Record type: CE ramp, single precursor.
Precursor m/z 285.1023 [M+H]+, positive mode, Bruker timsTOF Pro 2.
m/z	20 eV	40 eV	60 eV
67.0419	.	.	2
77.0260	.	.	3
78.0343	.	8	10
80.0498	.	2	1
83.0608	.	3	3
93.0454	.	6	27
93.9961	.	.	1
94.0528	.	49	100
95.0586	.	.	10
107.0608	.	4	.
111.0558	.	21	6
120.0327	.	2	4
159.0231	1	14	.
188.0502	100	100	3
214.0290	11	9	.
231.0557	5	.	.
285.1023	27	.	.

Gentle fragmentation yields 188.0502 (C6H10N3O2S+) as the main ion, while stronger fragmentation makes 94.0528 (C5H6N2+) the main ion.
- Which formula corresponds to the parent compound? C11H16N4O3S
- Please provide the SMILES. CNS(=O)(=O)c1ccc(NC(=O)NC2CCC2)nc1
